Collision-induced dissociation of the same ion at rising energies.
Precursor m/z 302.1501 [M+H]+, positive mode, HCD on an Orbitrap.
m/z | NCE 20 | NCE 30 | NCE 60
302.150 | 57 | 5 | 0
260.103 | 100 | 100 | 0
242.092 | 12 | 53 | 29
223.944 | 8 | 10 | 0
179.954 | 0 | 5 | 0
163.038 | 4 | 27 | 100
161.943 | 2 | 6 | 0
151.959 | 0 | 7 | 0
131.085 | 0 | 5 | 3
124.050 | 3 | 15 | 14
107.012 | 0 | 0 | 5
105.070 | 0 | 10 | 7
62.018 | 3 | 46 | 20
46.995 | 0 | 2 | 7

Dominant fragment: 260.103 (C13H14N3O3+) at low energy, 163.038 (C9H7O3+) at high energy.
{"formula": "C16H19N3O3", "smiles": "Cc1cc(NC(=O)c2ccc3c(c2)OCCO3)n(C(C)C)n1"}
